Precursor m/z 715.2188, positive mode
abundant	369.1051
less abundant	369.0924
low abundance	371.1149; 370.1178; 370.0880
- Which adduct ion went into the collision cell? [2M+Na]+
- Formula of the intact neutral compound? C15H17F3N2O4
- MS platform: Bruker timsTOF Pro 2
- Energy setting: 60 eV
- Collision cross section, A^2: 260.7
